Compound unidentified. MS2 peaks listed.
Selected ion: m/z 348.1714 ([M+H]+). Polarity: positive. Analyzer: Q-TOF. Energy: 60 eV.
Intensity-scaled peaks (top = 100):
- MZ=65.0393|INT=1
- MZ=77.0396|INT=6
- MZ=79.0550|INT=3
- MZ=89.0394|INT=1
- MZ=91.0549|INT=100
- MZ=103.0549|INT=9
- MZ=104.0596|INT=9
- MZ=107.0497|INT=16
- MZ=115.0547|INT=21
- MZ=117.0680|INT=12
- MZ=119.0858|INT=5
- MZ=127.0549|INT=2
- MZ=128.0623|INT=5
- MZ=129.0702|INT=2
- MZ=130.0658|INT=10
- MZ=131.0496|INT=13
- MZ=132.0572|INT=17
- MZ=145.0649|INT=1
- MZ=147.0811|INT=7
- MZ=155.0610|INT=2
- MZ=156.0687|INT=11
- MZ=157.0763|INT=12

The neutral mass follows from [M+H]+ as 348.1714 - 1.0073 = 347.1641 Da.
Accurate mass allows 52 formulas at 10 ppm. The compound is C21H21N3O2 (+2.2 ppm, 13 rings plus double bonds).
Formulas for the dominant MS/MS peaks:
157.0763 C10H9N2+, loss of C11H13NO2
156.0687 C10H8N2+, loss of C11H14NO2
132.0572 C7H6N3+, loss of C14H16O2
131.0496 C9H7O+, loss of C12H15N3O
115.0547 C9H7+, loss of C12H15N3O2
107.0497 C7H7O+, loss of C14H15N3O
91.0549 C7H7+, loss of C14H15N3O2
Hit: 1-(2-methoxyphenyl)-N-[(1-phenyl-1H-imidazol-2-yl)methyl]cyclopropane-1-carboxamide, C21H21N3O2, COc1ccccc1C1(C(=O)NCc2nccn2-c2ccccc2)CC1
